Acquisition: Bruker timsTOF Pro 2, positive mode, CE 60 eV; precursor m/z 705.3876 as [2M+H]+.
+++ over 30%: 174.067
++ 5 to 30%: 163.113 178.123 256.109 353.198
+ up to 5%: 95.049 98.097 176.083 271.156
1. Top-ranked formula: C20H24N4O2
2. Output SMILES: Cc1ccc(C2CC(C)CCN2C(=O)c2cnc3c(c2)c(C)nn3C)o1
